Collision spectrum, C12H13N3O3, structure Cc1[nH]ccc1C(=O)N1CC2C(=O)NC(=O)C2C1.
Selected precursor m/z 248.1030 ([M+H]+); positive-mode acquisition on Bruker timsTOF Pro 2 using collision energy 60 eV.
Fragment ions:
67.0186		0.03
68.0503		0.05
78.0343		0.07
80.0502		0.21
108.0448		1.00
